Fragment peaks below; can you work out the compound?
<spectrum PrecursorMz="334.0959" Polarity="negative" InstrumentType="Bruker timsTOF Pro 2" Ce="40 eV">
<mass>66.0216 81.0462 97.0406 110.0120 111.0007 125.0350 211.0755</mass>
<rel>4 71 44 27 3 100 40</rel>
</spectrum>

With [M-H]- as the ion type, we get M = 334.0959 + 1.0073 = 335.1032.
The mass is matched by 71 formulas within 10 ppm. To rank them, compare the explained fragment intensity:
C14H14FN5O4 +0.6 ppm, 100%
C15H18N3O4P -0.9 ppm, 100%
C11H19Cl2N7O +1.1 ppm, 100%
C16H18ClN3O3 -1.5 ppm, 100%
Coverage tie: C16H18ClN3O3 and C14H14FN5O4. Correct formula C16H18ClN3O3, mass error -1.5 ppm, RDBE 9.
Key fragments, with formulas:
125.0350 C5H5N2O2-, loss of C11H12ClNO
111.0007 C6H4Cl-, loss of C10H13N3O3
97.0406 C4H5N2O-, loss of C12H12ClNO2
81.0462 C4H5N2-, loss of C12H12ClNO3
Fragment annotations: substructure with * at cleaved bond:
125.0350 *c1cc(C(=O)O)nn1C
111.0007 *c1ccc(Cl)cc1
81.0462 *c1cc(*)n(C)n1
Name: 5-{[1-(4-chlorophenyl)-2-methylpropyl]carbamoyl}-1-methyl-1H-pyrazole-3-carboxylic acid; Formula: C16H18ClN3O3; SMILES: CC(C)C(NC(=O)c1cc(C(=O)O)nn1C)c1ccc(Cl)cc1
